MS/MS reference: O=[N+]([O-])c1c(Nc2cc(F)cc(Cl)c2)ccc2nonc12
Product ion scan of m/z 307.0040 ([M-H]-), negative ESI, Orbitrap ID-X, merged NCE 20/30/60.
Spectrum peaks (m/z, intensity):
+++ > 30 %: 261.0099 [C12H5ClFN3O-],307.0025 [C12H5ClFN4O3-]
++ 5–30 %: 50.0032,74.0031,77.0140,87.0110,101.0140 [C6HN2-],116.0249 [C6H2N3-],174.0228,193.0273,206.0044,225.0333 [C12H4FN3O-],241.0036,241.0289 [C12H4FN3O2-],247.0067 [C12H5ClFN2O-],256.9988 [C12H4ClN3O2-],260.0021 [C12H4ClFN3O-],271.0262 [C12H4FN4O3-],286.9962 [C12H4ClN4O3-]
